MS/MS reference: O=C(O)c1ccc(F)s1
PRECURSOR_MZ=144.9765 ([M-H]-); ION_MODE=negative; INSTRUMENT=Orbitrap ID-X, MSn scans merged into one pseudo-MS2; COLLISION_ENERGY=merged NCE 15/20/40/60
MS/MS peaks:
80.9802 100
100.9862 44
49.0082 14
